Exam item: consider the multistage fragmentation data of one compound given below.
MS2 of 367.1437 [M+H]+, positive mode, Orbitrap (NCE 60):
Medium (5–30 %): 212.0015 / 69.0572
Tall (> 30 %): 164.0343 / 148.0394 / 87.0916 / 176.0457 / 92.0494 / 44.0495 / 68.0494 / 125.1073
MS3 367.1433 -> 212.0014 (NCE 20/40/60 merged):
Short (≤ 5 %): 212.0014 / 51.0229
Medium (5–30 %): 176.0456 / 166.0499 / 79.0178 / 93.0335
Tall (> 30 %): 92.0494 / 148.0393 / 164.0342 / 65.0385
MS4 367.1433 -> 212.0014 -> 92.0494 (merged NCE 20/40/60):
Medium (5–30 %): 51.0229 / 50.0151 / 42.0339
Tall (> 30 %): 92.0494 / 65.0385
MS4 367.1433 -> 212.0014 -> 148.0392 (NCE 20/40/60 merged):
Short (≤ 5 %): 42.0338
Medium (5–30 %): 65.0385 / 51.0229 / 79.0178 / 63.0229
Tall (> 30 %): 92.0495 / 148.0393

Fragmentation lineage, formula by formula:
C16H23N4O4S+ -(C8H17N3)-> C8H6NO4S+ -(C2O4S)-> C6H6N+
C16H23N4O4S+ -(C8H17N3)-> C8H6NO4S+ -(O2S)-> C8H6NO2+
{"formula": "C16H22N4O4S", "smiles": "Cn1c(=O)oc2cc(S(=O)(=O)N3CCC(N4CCNCC4)C3)ccc21"}
